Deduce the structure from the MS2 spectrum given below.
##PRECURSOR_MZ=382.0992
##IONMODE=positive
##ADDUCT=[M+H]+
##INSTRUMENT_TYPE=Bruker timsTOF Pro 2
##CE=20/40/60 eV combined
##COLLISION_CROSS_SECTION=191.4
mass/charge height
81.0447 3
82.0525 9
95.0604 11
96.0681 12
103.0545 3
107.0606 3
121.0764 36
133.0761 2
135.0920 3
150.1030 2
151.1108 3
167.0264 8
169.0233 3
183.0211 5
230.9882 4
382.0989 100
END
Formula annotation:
C17H20ClN3O3S
Propose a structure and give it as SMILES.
CC1Cc2cc(S(=O)(=O)NCC3CCc4nccn4C3)cc(Cl)c2O1
